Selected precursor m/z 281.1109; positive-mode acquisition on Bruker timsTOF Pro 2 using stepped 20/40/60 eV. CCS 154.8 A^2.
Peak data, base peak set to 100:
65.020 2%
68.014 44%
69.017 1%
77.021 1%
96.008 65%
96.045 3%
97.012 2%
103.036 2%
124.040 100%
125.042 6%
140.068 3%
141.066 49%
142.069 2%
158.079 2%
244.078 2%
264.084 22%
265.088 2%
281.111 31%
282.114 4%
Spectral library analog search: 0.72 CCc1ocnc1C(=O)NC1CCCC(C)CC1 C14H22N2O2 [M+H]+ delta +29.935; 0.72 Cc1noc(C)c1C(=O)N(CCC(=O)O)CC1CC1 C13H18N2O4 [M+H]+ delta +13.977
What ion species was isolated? [M+H]+
Neutral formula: C11H15F3N2O3
What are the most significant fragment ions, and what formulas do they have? 264.084 C11H13F3NO3+, 141.066 C6H9N2O2+, 124.040 C6H6NO2+, 96.008 C4H2NO2+, 68.014 C3H2NO+
Which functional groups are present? amide, alcohol, trifluoromethyl
Resolved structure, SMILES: CCc1nocc1C(=O)NC(C)(C)C(O)C(F)(F)F
Known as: 3-ethyl-N-(4,4,4-trifluoro-3-hydroxy-2-methylbutan-2-yl)-1,2-oxazole-4-carboxamide
